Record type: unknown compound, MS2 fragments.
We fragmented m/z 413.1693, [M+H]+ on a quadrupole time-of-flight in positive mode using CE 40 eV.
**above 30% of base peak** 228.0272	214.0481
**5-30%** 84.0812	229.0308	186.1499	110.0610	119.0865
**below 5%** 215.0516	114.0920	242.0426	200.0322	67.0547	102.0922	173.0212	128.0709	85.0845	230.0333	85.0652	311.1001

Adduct [M+H]+ -> M = 413.1693 - 1.0073 = 412.1620 Da
152 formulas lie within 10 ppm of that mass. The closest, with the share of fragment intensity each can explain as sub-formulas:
C23H25FN2O2S -0.1 ppm, 99%
C16H25N6O5P -0.9 ppm, 99%
C15H29N2O9P +2.3 ppm, 99%
C20H23F3N2O4 +2.5 ppm, 99%
Candidates C20H23F3N2O4 and C16H25N6O5P explain the spectrum equally; C20H23F3N2O4 is correct (+2.5 ppm, RDBE 9).
Fragment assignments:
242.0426 C11H7F3NO2+, loss of C9H17NO2
228.0272 C10H5F3NO2+, loss of C10H19NO2
200.0322 C9H5F3NO+, loss of C11H19NO3
186.1499 C10H20NO2+, loss of C10H4F3NO2
114.0920 C6H12NO+, loss of C14H12F3NO3
84.0812 C5H10N+, loss of C15H14F3NO4; tetrahydropyridinium (piperidine type)
Annotated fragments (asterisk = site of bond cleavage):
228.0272 *C(=O)c1cc2ccc(OC(F)(F)F)cc2[nH]1
200.0322 *c1cc2ccc(OC(F)(F)F)cc2[nH]1
186.1499 *N1CCC(OC2CCOCC2)CC1
114.0920 *C(=O)N1CCC(*)CC1
Match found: C20H23F3N2O4 / O=C(c1cc2ccc(OC(F)(F)F)cc2[nH]1)N1CCC(OC2CCOCC2)CC1
